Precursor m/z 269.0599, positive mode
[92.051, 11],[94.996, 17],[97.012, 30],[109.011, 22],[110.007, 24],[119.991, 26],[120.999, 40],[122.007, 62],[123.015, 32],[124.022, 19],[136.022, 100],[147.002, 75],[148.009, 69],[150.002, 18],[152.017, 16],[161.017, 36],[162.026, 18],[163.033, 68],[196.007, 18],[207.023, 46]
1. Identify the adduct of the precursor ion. [M+H]+
2. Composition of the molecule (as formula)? C11H12N2O4S
3. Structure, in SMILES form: C(OC)c1nc(OC)c2c(C)c(C(=O)O)sc2n1
4. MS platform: Bruker timsTOF Pro 2
5. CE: 60 eV
